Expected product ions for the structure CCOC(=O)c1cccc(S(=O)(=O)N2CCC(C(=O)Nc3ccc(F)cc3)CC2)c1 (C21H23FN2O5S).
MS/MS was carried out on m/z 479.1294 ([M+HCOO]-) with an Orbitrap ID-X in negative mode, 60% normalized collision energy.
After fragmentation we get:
strong (>30%): 228.0329 [C9H10NO4S-]
medium (5-30%): 79.9807 [H2NO2S-] 110.0406 [C6H5FN-] 121.0290 [C7H5O2-] 135.0320 156.0119 [C6H6NO2S-] 164.0710 213.0221 [C9H9O4S-]
